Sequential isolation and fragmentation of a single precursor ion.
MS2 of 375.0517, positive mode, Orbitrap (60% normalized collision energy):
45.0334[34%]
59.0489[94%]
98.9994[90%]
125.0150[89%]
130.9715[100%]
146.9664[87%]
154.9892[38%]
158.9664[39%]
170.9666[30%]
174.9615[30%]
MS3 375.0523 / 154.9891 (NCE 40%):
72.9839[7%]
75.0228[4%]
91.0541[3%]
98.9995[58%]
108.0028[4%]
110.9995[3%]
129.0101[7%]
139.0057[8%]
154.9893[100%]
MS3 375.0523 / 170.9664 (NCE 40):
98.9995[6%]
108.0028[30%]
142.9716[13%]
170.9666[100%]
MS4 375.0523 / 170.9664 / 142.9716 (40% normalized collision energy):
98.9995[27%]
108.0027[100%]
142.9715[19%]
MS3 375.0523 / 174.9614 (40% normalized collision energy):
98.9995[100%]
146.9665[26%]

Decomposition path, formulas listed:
C13H16ClN4O5S+, minus C6H12N4O4 gives C7H4ClOS+, minus CO gives C6H4ClS+
C13H16ClN4O5S+, minus C7H12N4O3 gives C6H4ClO2S+
Adduct	[M+H]+
Formula	C13H15ClN4O5S
Smiles	COCCOc1ccc(Cl)cc1S(=O)(=O)NC(=O)Cn1cncn1
